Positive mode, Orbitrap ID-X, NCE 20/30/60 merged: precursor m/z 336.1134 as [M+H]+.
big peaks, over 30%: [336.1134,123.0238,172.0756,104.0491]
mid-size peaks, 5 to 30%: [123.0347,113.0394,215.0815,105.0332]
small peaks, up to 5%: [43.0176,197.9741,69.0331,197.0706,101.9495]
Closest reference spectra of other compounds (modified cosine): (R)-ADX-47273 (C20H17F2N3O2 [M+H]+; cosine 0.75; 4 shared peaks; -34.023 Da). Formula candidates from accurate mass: C19H14FN3O2 (-2.6 ppm), C13H22ClN3O3S (-2.7 ppm), C8H19F2N5O5S (-4.1 ppm), C17H13F4N3 (+4.7 ppm); 39 CHNOPSFCl formulas within 5 ppm. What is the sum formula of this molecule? C19H14FN3O2. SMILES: Cc1oc(-c2ccccc2)nc1Cc1noc(-c2cccc(F)c2)n1.
